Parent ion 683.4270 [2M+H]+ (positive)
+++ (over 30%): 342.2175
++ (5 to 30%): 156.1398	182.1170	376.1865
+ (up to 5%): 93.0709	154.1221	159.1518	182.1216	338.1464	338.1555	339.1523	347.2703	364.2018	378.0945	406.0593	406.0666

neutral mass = 341.2103
formula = C20H27N3O2
groups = urea; benzene ring; indole; piperidine
smiles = O=C(NCCc1ccc2[nH]ccc2c1)N1CCCC2(CCOCC2)C1
instrument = Bruker timsTOF Pro 2
collision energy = 40 eV
ccs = 261.4
